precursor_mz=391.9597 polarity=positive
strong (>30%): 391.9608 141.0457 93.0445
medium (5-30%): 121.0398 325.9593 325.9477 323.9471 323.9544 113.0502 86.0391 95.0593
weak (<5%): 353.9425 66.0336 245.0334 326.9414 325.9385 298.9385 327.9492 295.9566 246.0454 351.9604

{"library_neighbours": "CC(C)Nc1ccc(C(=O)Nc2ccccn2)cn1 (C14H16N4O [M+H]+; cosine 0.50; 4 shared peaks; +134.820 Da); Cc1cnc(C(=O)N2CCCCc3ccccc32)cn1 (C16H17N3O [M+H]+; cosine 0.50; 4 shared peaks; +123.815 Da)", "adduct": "[M+H]+", "formula": "C13H9BrClF2N3O2", "fragments": "353.9425 C13H7BrClFN3O+, 326.9414 C11H7BrClN3O2+, 121.0398 C6H5N2O+, 95.0593 C5H7N2+, 93.0445 C5H5N2+", "smiles": "Cc1cnc(C(=O)Nc2cc(Cl)cc(Br)c2OC(F)F)cn1", "instrument": "Bruker timsTOF Pro 2", "collision_energy": "20/40 eV combined", "ccs": "182.5"}
